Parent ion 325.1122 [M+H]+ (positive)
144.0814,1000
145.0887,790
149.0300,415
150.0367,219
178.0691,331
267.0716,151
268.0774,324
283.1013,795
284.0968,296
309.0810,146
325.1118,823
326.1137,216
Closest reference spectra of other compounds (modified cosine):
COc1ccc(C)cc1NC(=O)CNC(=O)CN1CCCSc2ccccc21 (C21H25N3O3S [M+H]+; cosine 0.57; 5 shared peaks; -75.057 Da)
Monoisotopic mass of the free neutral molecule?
324.1045
Formula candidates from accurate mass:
C17H16N4OS (+1.4 ppm), C14H23ClFO3P (-2.5 ppm), C13H19ClF6 (-9.3 ppm); 64 CHNOPSFCl formulas within 10 ppm
Formula:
C17H16N4OS
In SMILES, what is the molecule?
CCc1sc(-c2cnccn2)nc1-c1ccc(NC(C)=O)cc1
Compound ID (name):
N-{4-[5-ethyl-2-(pyrazin-2-yl)-1,3-thiazol-4-yl]phenyl}acetamide
MS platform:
Bruker timsTOF Pro 2
CE:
40 eV
Collision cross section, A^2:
180.3
